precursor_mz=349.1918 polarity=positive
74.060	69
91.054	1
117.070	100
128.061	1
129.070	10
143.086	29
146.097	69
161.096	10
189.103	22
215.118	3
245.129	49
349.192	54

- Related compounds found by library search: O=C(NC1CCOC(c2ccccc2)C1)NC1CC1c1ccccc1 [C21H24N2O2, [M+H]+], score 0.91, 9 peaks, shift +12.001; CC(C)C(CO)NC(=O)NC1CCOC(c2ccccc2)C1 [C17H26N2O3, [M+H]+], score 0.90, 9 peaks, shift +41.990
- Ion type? [M+H]+
- MolecularFormula: C22H24N2O2
- What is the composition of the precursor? C22H25N2O2+
- Annotated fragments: 245.129 C14H17N2O2+, 146.097 C10H12N+, 143.086 C11H11+, 117.070 C9H9+, 74.060 C3H8NO+
- Resolved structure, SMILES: O=C(NC1CCOC(c2ccccc2)C1)NC1C2Cc3ccccc3C21
- Instrument: Bruker timsTOF Pro 2
- Energy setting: 20 eV
- CCS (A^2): 186.2
